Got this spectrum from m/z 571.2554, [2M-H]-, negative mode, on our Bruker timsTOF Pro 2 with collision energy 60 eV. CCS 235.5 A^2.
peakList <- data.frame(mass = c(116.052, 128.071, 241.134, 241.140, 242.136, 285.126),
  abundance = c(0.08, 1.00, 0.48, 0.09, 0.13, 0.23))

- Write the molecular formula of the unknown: C16H18N2O3
- Molecular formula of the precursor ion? C32H35N4O6-
- Assigned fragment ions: 285.126 C16H17N2O3-, 241.134 C15H17N2O-, 128.071 C6H10NO2-
- SMILES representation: O=C(O)C1CCCN(C(=O)Cn2ccc3ccccc32)C1
